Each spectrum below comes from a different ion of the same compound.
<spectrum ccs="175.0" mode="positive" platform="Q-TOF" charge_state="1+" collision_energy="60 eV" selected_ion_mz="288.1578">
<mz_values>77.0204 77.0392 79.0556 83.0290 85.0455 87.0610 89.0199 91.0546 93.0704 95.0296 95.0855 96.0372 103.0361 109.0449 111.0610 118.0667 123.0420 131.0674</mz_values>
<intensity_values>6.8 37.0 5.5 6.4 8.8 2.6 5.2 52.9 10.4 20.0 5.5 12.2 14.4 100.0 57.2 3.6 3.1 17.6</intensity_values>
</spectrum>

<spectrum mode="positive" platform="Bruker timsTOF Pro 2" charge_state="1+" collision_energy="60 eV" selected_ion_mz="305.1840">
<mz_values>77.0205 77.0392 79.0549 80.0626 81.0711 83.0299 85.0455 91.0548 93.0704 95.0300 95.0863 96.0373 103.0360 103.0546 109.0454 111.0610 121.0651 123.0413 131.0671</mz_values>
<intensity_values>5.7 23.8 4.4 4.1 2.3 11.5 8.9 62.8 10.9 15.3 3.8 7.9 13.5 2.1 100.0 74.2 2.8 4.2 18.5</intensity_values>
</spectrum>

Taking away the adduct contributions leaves 304.1771 from 288.1578 as [M+H-NH3]+, 304.1767 from 305.1840 as [M+H]+.
formula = C15H23F3N2O
fragments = from the [M+H]+ precursor, 131.0671 C7H9F2+, 111.0610 C7H8F+, 103.0360 C5H5F2+, 93.0704 C7H9+, 91.0548 C7H7+
smiles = NC1CC2CC(C(=O)NCC3(C(F)(F)F)CCCC3)CC12
name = 6-amino-N-{[1-(trifluoromethyl)cyclopentyl]methyl}bicyclo[3.2.0]heptane-3-carboxamide
